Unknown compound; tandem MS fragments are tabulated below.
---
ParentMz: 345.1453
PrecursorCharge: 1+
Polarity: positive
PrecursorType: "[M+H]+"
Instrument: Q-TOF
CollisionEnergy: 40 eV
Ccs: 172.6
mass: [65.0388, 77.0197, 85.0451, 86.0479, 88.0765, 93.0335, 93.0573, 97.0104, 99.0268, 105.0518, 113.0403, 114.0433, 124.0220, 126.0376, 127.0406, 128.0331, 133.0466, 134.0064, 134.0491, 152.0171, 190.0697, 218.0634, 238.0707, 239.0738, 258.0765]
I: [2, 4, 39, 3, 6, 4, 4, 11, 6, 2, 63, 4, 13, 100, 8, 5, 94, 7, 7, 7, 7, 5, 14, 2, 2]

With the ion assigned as [M+H]+, the free molecule has mass 345.1453 - 1.0073 = 344.1380.
Considering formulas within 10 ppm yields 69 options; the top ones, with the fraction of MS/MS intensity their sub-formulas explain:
C13H23F3N2O3S -0.4 ppm, 94%
C9H22FN6O5P +2.0 ppm, 96%
C16H22F2N2O2S +3.0 ppm, 99%
Assigning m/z 99.0268 as C5H7S+ works for C16H22F2N2O2S; the same peak has no subformula in C9H22FN6O5P.
Final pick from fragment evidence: C16H22F2N2O2S, at +3.0 ppm, RDBE 6.
Peak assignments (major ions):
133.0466 C6H7F2O+, loss of C10H16N2OS
126.0376 C6H8NS+, loss of C10H15F2NO2
124.0220 C6H6NS+, loss of C10H17F2NO2
97.0104 C5H5S+, loss of C11H18F2N2O2
85.0451 C5H6F+, loss of C11H17FN2O2S
Bond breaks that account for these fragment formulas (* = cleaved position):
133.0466 *C(=O)C1CC1(C)C(F)F
126.0376 *NCC(*)c1cccs1
124.0220 *NCC(*)c1cccs1
97.0104 *C(*)c1cccs1
So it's CC1(C(F)F)CC1C(=O)NCC(c1cccs1)N1CCOCC1, which fits C16H22F2N2O2S.
